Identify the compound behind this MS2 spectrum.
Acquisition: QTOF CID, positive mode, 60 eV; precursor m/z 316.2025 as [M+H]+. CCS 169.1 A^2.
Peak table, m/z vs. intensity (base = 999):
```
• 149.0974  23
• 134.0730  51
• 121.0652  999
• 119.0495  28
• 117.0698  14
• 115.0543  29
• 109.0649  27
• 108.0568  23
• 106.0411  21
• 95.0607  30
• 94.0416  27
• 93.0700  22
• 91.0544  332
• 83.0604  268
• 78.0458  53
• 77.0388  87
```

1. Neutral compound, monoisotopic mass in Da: 315.1947
2. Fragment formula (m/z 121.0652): C8H9O+
3. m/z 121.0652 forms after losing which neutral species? C10H17N3O
4. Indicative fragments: 121.0652 = methoxybenzyl, 91.0544 = benzyl/tropylium, 77.0388 = phenyl
5. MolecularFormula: C18H25N3O2
6. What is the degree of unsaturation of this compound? 8
7. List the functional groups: amide; methoxy; benzene ring; pyrazole
8. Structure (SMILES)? c1cc(OC)ccc1CC(C)N(C)C(=O)CCn1cc(C)cn1
